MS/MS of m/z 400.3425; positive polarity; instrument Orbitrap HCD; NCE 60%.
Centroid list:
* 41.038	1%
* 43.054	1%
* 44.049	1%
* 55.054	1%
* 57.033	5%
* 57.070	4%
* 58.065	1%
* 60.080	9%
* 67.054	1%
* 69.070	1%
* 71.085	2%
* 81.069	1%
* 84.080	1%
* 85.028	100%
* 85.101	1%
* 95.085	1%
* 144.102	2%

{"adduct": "[M]+", "precursor_ion": "C23H46NO4+", "fragments": "85.028 C4H5O2+; 60.080 C3H10N+; 57.033 C3H5O+", "diagnostic_ions": "85.028 = acylcarnitine marker, 60.080 = protonated trimethylamine, 57.070 = butyl cation", "formula": "C23H46NO4+", "class": "Fatty Acyls / Fatty acid esters", "np_class": "Fatty acids / Fatty esters", "groups": "carboxylic acid, ester, quaternary ammonium, long alkyl chain", "name": "Palmitoylcarnitine", "smiles": "CCCCCCCCCCCCCCCC(=O)OC(CC(=O)O)C[N+](C)(C)C", "main_family": "Hominidae"}
